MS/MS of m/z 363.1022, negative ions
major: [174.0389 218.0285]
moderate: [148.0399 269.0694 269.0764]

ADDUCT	[M+HCOO]-
CANDIDATE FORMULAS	C16H18N2O3S (+0.6 ppm), C11H13F3N6O2 (-3.8 ppm), C13H16F6O2 (-4.6 ppm); 64 CHNOPSFCl formulas within 10 ppm
FORMULA	C16H18N2O3S
RDBE	9
SMILES	C1C(O)CC(CO)N1C(=O)c1ccc(-c2ccsc2)nc1C
INSTRUMENT	Bruker timsTOF Pro 2
COLLISION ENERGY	40 eV
CCS	253.5
